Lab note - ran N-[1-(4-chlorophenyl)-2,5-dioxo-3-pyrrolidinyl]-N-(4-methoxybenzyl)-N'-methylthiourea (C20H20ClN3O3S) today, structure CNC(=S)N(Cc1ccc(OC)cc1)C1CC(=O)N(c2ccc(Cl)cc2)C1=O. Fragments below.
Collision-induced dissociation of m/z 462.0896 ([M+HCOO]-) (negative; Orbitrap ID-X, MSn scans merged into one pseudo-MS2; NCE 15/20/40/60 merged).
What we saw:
126.011=0.055[C6H5ClN-] 141.012=0.145[C5H5N2OS-] 142.020=0.051 157.007=0.021 209.075=0.700[C10H13N2OS-] 295.019=0.244 305.052=0.086 416.084=1.000[C20H19ClN3O3S-]
